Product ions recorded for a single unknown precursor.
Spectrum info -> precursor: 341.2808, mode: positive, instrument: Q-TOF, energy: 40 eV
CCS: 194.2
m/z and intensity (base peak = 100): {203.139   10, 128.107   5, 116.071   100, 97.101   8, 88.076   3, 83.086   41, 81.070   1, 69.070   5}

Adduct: [M+H]+
Formula: C19H36N2O3
Smiles: CC1CCC(C(C)C)C(OCC(=O)NCC(C)N2CCOCC2)C1
Name: 2-{[5-methyl-2-(propan-2-yl)cyclohexyl]oxy}-N-[2-(morpholin-4-yl)propyl]acetamide
